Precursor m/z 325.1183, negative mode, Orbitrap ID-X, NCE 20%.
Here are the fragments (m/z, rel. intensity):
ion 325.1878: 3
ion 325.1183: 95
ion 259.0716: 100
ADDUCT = [M-H]-
NEUTRAL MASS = 326.1267
FORMULA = C18H18N2O4
PRECURSOR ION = C18H17N2O4-
FRAGMENTS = 259.0716 C13H11N2O4-
SMILES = CCOc1ccc(C(=O)NN2C(=O)C3C4C=CC(C4)C3C2=O)cc1
